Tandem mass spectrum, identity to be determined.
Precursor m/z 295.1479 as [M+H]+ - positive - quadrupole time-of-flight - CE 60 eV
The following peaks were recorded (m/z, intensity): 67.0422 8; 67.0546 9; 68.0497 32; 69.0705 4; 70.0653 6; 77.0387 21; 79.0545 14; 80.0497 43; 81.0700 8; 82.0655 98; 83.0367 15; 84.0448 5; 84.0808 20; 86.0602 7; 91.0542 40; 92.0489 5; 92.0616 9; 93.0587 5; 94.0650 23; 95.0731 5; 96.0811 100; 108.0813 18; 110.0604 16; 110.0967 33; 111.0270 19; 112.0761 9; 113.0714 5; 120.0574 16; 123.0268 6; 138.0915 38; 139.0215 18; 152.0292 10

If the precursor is [M+H]+, then M = 295.1479 - 1.0073 = 294.1406 Da.
Tolerance 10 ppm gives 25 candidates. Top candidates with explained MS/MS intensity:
C15H22N2O2S +1.4 ppm, 98%
C10H17F3N6O -3.3 ppm, 92%
C8H19FN8OS +6.7 ppm, 100%
C15H19FN2O3 +9.0 ppm, 91%
Tied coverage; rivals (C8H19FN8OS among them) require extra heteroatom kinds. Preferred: C15H22N2O2S, +1.4 ppm, RDBE 6.
Annotated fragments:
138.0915 C8H12NO+, loss of C7H11NOS
110.0967 C7H12N+, loss of C8H11NO2S
96.0811 C6H10N+, loss of C9H13NO2S
91.0542 C7H7+, loss of C8H16N2O2S
82.0655 C5H8N+, loss of C10H15NO2S
80.0497 C5H6N+, loss of C10H17NO2S
68.0497 C4H6N+, loss of C11H17NO2S
Parts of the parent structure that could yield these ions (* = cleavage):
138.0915 *CCN1CCC(C(*)=O)CC1
110.0967 *CCN1CCC(*)CC1
96.0811 *CN1CCC(*)CC1
82.0655 *C1CCN(*)CC1
All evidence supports C15H22N2O2S with the connectivity c1cc(OCCN2CCC(C(N)=O)CC2)ccc1SC.
